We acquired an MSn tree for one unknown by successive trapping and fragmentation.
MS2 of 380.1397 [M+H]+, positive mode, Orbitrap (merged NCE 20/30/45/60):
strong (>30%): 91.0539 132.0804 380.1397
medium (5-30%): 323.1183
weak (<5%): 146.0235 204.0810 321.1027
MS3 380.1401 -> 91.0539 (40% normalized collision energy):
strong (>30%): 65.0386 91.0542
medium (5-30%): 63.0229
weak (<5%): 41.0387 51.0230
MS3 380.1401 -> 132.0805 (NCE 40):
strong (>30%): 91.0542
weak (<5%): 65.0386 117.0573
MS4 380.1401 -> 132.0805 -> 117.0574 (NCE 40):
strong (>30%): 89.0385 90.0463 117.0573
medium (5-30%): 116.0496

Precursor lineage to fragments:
C24H18N3O2+ -(C15H8N2O2)-> C9H10N+ -(CH3)-> C8H7N+
1. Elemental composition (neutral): C24H17N3O2
2. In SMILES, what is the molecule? CN1C(=O)c2ccccc2-n2c(nc3ccccc3c2=O)C1=Cc1ccccc1
3. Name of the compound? Benzomalvin B
